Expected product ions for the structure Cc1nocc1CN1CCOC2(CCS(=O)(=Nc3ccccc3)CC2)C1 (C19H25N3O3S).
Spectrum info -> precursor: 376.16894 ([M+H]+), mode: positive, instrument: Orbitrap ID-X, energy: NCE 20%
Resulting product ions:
INTENSE: m/z 92.04944 [C6H6N+], 269.13187, 376.16836 [C19H26N3O3S+]
MODERATE: m/z 96.04438 [C5H6NO+], 108.04436 [C6H6NO+], 172.07915 [C8H14NOS+], 186.09474, 187.08664 [C11H11N2O+], 190.08963 [C8H16NO2S+], 267.11633 [C13H19N2O2S+], 281.13217 [C14H21N2O2S+], 283.11127 [C13H19N2O3S+], 284.11905
FAINT: m/z 68.04947 [C4H6N+], 113.04195, 128.10700 [C7H14NO+], 174.09494, 202.08974 [C9H16NO2S+], 221.12856 [C12H17N2O2+], 280.12415 [C14H20N2O2S+]
